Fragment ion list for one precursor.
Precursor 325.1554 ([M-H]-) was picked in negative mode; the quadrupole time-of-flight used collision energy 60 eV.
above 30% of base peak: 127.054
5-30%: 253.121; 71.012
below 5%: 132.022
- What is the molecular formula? C19H22N2O3
- Canonical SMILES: C(CC(=O)O)N1CCCC(NC(=O)c2ccc3ccccc3c2)C1
- Compound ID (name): 3-[3-(naphthalene-2-amido)piperidin-1-yl]propanoic acid
